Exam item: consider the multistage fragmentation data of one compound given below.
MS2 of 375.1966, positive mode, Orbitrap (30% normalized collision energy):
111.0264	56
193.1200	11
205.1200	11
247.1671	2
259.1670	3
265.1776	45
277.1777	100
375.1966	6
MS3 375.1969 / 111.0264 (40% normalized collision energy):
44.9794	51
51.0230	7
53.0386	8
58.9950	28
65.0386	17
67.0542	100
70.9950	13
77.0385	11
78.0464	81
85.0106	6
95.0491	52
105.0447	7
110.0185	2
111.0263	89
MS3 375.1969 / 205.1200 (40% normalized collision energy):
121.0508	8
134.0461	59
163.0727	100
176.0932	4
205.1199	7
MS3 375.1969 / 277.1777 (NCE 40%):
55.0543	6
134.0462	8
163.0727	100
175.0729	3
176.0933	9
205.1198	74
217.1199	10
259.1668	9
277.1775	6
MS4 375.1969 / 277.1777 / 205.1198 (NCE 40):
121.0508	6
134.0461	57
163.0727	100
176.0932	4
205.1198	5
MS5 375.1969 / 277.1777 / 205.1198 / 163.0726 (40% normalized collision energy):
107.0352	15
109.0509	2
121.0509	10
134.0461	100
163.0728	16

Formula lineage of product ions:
C18H27N6OS+, minus C12H20N6O gives C6H7S+
C18H27N6OS+, minus C9H14OS gives C9H13N6+
C18H27N6OS+, minus C5H6S gives C13H21N6O+, minus C4H8O gives C9H13N6+, minus C3H6 gives C6H7N6+
{"adduct": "[M+H]+", "formula": "C18H26N6OS", "smiles": "CCCn1cnc2c(NCc3ccc(C)s3)nc(NC(CC)CO)nc21", "name": "GV-58"}
